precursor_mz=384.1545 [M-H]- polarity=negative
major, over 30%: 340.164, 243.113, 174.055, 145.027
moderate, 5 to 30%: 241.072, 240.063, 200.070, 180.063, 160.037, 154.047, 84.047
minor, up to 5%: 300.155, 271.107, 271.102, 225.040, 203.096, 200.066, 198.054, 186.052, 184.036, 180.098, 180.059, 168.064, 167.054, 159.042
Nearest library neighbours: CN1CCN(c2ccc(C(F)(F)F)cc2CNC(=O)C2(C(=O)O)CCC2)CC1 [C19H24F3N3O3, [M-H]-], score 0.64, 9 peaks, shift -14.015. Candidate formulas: C18H22F3N3O3 (+1.2 ppm), C15H32ClN3O2S2 (-1.7 ppm), C18H28ClN3O2S (+7.0 ppm), C14H27NO11 (+8.7 ppm); 87 CHNOPSFCl formulas within 10 ppm. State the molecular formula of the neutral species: C18H22F3N3O3. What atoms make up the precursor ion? C18H21F3N3O3-. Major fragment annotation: 340.164 C17H21F3N3O-; 243.113 C14H15N2O2-; 241.072 C12H10F3NO-; 180.063 C10H8F2N-; 174.055 C8H7F3N-; 154.047 C8H6F2N-; 145.027 C7H4F3-; 84.047 C4H6NO-. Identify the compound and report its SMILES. CN1CCN(c2ccc(C(F)(F)F)cc2CNC(=O)C2(C(=O)O)CC2)CC1. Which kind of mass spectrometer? Bruker timsTOF Pro 2. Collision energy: 40 eV. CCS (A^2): 190.2.
